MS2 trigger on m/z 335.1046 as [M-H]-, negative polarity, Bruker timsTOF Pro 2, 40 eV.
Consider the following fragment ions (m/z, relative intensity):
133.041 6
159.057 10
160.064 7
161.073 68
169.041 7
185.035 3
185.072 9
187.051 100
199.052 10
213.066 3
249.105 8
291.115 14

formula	C19H16N2O4
smiles	O=C1CCc2cc(NC(=O)C3Cc4ccccc4C(=O)O3)ccc2N1
